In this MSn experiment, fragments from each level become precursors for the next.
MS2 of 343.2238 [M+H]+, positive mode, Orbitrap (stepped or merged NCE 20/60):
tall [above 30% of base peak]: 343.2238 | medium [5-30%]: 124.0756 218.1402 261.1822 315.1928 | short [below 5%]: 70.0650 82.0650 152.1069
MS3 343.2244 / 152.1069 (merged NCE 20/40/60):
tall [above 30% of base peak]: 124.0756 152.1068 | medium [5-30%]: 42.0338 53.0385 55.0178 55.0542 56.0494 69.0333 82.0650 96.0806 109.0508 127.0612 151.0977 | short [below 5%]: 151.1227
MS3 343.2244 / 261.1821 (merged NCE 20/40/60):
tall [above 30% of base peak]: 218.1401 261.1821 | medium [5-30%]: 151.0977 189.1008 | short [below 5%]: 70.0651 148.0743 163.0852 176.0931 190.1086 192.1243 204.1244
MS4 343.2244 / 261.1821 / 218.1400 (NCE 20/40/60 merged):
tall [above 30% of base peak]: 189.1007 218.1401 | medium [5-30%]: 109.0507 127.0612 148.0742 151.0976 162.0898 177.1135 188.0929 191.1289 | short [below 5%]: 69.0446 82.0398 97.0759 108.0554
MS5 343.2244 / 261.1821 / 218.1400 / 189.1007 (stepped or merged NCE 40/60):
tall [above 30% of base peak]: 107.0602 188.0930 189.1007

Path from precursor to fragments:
C18H27N6O+, minus C9H13N5 gives C9H14NO+
C18H27N6O+, minus C5H6O gives C13H21N6+, minus C2H5N gives C11H16N5+, minus C2H5 gives C9H11N5+
1. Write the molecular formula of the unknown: C18H26N6O
2. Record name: 1-CYCLOBUTANECARBONYL-4-{3-METHYL-5-PROPYL-[1,2,4]TRIAZOLO[4,3-A]PYRIMIDIN-7-YL}PIPERAZINE
3. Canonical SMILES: CCCc1cc(N2CCN(C(=O)C3CCC3)CC2)nc2nnc(C)n12
